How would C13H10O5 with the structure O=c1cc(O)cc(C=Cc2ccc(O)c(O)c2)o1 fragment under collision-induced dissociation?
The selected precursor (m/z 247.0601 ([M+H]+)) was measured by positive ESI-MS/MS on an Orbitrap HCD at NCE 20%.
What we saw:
163.039	53
168.991	10
187.002	16
201.055	20	C12H9O3+
219.066	15	C12H11O4+
247.060	100	C13H11O5+
